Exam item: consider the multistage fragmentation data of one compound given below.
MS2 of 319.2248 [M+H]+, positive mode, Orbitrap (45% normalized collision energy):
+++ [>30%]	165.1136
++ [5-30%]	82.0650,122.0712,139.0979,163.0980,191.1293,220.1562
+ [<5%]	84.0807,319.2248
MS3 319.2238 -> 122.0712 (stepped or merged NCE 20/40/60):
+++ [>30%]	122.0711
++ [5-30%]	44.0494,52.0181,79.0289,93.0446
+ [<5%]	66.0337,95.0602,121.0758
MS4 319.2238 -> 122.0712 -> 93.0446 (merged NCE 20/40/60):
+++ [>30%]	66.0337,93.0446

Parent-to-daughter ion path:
C16H27N6O+ -(C10H19N3O)-> C6H8N3+ -(CH3N)-> C5H5N2+
- So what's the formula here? C16H26N6O
- Structure, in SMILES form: CN(C)c1ccc(N2CCN(CC(=O)N3CCCC3)CC2)nn1
